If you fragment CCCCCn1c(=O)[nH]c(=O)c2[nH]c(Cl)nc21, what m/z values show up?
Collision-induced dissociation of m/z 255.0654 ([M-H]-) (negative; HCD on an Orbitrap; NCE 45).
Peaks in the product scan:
s (above 30% of base peak) at m/z 183.9787 [C5HClN4O2-].
m (5-30%) at m/z 255.0645 [C10H12ClN4O2-],212.0589,184.9866 [C5H2ClN4O2-],176.0824,148.0023 [C5N4O2-],107.0121.
w (below 5%) at m/z 148.0876,141.9809,133.0277,41.9981 [CNO-].
